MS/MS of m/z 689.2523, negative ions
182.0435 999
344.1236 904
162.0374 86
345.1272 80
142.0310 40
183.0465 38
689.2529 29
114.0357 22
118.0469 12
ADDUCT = [2M-H]-
NEUTRAL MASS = 345.1300
FORMULA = C15H18F3N3O3
FRAGMENTS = 182.0435 C6H7F3NO2-, 162.0374 C6H6F2NO2-, 142.0310 C6H5FNO2-
NAME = (3S,4S)-1-{[(4,6-dimethylpyridin-3-yl)methyl]carbamoyl}-4-(trifluoromethyl)pyrrolidine-3-carboxylic acid
SMILES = Cc1cc(C)c(CNC(=O)N2CC(C(=O)O)C(C(F)(F)F)C2)cn1
INSTRUMENT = Bruker timsTOF Pro 2
COLLISION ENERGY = stepped 20/40/60 eV
CCS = 238.5
